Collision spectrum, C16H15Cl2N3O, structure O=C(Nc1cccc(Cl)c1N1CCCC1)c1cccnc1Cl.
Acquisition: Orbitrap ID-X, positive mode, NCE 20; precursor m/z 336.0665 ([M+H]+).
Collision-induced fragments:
above 30% of base peak at m/z 336.0665 [C16H16Cl2N3O+].
5-30% at m/z 139.9894 195.0682 [C10H12ClN2+] 318.0569 [C16H14Cl2N3+].
below 5% at m/z 197.9743 282.0802 [C16H13ClN3+].
